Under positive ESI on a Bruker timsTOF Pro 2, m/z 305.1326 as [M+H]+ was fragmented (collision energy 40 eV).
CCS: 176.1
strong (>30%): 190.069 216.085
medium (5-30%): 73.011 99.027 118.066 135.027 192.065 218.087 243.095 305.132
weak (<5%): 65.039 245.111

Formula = C16H20N2O2S
Smiles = COCC(=O)NC(C)c1sc(-c2ccc(C)cc2)nc1C
